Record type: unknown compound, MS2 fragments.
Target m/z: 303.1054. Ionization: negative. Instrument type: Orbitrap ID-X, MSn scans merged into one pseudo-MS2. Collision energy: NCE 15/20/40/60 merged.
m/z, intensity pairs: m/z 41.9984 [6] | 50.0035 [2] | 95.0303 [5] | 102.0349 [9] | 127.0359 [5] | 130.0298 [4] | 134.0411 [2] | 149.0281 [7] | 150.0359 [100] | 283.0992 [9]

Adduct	[M-H]-
Formula	C15H14F2N4O
Smiles	c1cnc(N2CC(NC(=O)Cc3ccc(F)cc3F)C2)cn1
